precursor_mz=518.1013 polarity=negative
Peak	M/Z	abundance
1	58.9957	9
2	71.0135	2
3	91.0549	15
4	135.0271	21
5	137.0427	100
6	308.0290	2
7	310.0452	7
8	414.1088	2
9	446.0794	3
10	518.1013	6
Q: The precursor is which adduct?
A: [M-H]-
Q: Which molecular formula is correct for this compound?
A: C29H26ClNO2S2
Q: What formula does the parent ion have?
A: C29H25ClNO2S2-
Q: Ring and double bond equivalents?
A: 17
Q: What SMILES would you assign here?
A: O=C(O)CCSC(SCCc1ccccc1)c1ccc(C=Cc2ccnc3cc(Cl)ccc23)cc1
Q: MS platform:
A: Orbitrap ID-X
Q: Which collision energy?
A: NCE 15/20/60 merged
